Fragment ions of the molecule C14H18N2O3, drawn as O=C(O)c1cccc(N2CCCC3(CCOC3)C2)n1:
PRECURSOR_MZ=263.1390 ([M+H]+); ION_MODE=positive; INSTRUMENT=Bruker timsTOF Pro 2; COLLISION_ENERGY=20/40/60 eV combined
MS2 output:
  (81.0585, 110)
  (94.0662, 76)
  (119.0615, 61)
  (121.0771, 449)
  (123.0926, 104)
  (217.1345, 764)
  (245.1290, 112)
  (263.1396, 1000)
